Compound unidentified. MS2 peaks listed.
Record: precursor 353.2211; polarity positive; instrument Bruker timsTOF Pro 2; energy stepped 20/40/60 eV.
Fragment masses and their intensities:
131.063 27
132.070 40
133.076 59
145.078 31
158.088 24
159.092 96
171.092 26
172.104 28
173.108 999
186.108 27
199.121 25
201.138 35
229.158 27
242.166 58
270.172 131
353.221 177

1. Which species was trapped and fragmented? [M+H]+
2. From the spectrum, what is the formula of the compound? C18H24N8
3. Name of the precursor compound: 3-methyl-1,5-bis[(1-methyl-1H-1,2,3-triazol-5-yl)methyl]-2,3,4,5-tetrahydro-1H-1,5-benzodiazepine
4. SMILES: n1cc(CN2CC(C)CN(Cc3cnnn3C)c3ccccc32)n(C)n1
